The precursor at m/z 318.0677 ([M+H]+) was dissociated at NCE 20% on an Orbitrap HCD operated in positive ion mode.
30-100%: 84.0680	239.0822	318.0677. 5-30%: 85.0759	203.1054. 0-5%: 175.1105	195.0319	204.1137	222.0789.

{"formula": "C12H16ClN3O3S", "smiles": "Cc1c(OCC2=NCCN2)ccc(Cl)c1NS(C)(=O)=O", "name": "Dabuzalgron"}
